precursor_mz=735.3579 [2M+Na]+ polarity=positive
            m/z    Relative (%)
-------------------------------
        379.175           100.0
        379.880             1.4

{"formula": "C19H24N4O3", "instrument": "Bruker timsTOF Pro 2", "collision_energy": "20 eV", "ccs": "277.7"}
